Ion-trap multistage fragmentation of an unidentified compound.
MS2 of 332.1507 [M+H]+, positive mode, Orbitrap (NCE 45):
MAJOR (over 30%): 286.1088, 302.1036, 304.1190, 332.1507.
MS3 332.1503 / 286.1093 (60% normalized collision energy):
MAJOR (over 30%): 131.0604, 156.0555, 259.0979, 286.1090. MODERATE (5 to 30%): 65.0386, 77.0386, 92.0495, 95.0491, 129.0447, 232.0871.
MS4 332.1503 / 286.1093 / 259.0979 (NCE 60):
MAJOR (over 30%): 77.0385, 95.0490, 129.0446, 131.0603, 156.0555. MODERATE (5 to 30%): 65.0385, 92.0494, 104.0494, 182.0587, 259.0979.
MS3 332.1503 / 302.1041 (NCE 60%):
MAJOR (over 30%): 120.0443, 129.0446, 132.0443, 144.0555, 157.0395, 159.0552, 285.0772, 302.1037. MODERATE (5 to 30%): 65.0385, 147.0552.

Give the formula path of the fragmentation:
C19H18N5O+, minus C2H6O gives C17H12N5+, minus CHN gives C16H11N4+
C19H18N5O+, minus C2H6 gives C17H12N5O+
Q: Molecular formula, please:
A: C19H17N5O
Q: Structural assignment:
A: CCOc1ccccc1Nc1ncnc2c1cnn2-c1ccccc1
